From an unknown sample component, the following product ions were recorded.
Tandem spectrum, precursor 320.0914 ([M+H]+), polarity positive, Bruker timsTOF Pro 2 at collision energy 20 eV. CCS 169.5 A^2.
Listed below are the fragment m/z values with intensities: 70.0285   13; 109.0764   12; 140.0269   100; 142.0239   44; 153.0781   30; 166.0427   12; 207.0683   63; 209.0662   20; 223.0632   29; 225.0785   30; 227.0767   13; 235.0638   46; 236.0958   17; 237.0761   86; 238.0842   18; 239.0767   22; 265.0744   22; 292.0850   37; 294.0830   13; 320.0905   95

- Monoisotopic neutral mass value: 319.0836
- What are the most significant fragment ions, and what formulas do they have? 237.0761 C13H9N4O+, 207.0683 C11H12ClN2+, 140.0269 C7H7ClN+
- Candidate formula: C14H14ClN5O2
- Give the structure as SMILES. CN(C(=O)c1c[nH]nn1)C1CCN(c2ccccc2Cl)C1=O
